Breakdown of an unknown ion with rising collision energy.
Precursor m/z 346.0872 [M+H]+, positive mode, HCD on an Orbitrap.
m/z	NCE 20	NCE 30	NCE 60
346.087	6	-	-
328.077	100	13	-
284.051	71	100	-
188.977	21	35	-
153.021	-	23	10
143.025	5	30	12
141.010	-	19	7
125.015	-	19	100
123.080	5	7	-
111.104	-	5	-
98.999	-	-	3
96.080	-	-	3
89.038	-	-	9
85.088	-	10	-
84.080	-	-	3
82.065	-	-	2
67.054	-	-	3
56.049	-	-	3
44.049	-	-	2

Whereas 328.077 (C15H19ClNO3S+) is the most intense fragment under gentle conditions, 125.015 (C7H6Cl+) prevails under harsh ones.
{"fragments": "328.077 C15H19ClNO3S+, 284.051 C13H15ClNO2S+, 188.977 C7H6ClO2S+, 125.015 C7H6Cl+", "formula": "C15H20ClNO4S", "smiles": "Cc1ccc(Cl)cc1S(=O)(=O)N1CCCC(CCC(=O)O)C1", "name": "3-[1-(5-chloro-2-methylbenzenesulfonyl)piperidin-3-yl]propanoic acid"}
